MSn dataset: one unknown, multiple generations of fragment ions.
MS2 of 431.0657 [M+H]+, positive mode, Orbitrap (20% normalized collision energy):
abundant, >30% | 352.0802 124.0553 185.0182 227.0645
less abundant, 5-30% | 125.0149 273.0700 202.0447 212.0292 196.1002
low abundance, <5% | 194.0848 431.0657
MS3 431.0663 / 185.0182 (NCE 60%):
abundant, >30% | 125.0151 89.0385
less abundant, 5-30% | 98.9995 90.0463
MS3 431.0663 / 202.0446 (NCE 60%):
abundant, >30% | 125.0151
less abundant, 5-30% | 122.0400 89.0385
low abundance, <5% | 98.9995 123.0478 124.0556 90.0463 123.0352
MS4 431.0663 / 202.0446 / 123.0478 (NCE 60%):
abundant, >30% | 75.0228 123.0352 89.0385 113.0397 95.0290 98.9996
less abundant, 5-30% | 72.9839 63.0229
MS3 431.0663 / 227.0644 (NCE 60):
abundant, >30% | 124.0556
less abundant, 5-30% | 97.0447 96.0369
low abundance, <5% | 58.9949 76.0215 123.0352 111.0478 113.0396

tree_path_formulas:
C18H21ClFN2O3S2+, minus C11H15ClO2S gives C7H6FN2OS+
C18H21ClFN2O3S2+, minus C9H8FNO3S gives C9H13ClNS+
C18H21ClFN2O3S2+, minus C8H9ClO2S gives C10H12FN2OS+
Formula: C18H20ClFN2O3S2
Smiles: C(=O)(CN(c1ccc(F)cc1)S(C)(=O)=O)NCCSCc1cccc(Cl)c1
